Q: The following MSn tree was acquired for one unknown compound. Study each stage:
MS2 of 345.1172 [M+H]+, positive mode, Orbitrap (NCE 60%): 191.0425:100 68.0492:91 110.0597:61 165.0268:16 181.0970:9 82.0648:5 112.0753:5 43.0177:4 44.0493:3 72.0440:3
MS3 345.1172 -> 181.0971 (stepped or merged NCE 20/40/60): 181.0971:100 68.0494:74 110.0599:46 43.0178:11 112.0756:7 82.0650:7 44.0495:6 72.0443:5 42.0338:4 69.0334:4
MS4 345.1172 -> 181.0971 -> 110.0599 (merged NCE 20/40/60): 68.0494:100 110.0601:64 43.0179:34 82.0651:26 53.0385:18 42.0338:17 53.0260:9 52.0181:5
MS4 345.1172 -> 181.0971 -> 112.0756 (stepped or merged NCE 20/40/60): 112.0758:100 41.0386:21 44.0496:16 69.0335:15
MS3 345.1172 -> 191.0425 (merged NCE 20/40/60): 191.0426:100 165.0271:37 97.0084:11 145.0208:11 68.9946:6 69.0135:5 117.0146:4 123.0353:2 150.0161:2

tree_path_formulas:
C14H16F3N4O3+ -(C5H3F3N2O)-> C9H13N2O2+ -(C3H5NO)-> C6H8NO+
C14H16F3N4O3+ -(C5H3F3N2O)-> C9H13N2O2+ -(C3H3NO)-> C6H10NO+
C14H16F3N4O3+ -(C7H10N2O2)-> C7H6F3N2O+
Question: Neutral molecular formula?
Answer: C14H15F3N4O3
Question: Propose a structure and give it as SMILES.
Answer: C(Cn1nc(C(F)(F)F)ccc1=O)NC(=O)Cc1c(C)noc1C
